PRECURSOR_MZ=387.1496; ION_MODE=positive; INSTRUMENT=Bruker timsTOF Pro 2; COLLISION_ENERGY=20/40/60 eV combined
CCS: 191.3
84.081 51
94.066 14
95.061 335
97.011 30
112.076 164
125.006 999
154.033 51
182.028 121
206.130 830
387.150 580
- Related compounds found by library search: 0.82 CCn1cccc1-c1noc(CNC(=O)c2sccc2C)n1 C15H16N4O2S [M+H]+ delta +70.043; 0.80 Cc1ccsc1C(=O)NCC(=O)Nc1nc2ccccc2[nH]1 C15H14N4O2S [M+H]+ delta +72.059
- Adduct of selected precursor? [M+H]+
- What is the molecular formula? C19H22N4O3S
- Can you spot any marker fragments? 84.081 = tetrahydropyridinium (piperidine type)
- Report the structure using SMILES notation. Cc1ccc(C(=O)NCC(=O)N2CCC(C(=O)Nc3ccncc3)CC2)s1
